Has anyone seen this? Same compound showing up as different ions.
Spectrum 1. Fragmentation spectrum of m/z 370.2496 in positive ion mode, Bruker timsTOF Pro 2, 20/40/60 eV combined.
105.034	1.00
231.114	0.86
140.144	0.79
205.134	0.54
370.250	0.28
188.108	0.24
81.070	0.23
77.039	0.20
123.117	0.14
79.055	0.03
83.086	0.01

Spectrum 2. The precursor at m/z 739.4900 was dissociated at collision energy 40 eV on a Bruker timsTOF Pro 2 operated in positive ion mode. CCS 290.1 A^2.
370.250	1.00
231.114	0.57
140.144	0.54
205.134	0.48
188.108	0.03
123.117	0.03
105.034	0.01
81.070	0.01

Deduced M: 369.2423 from 370.2496 as [M+H]+; 369.2414 from 739.4900 as [2M+H]+.
- Which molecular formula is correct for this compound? C22H31N3O2
- Determine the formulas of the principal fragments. from the [M+H]+ precursor, 231.114 C13H15N2O2+, 205.134 C12H17N2O+, 188.108 C12H14NO+, 140.144 C9H18N+, 105.034 C7H5O+
- Annotation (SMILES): O=C(NC1CCN(C(=O)c2ccccc2)CC1)NC1CC1C1CCCCC1
